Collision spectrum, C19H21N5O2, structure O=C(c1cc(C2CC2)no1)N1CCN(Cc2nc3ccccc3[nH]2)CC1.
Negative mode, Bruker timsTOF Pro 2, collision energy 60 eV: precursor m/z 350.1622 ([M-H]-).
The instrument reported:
above 30% of base peak: 130.054 [C8H6N2-]. 5-30%: 108.046 [C6H6NO-], 117.045 [C7H5N2-], 142.042 [C8H4N3-]. below 5%: 143.062 [C9H7N2-], 158.073 [C9H8N3-], 170.073 [C10H8N3-], 172.088 [C10H10N3-].
CCS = 188.9
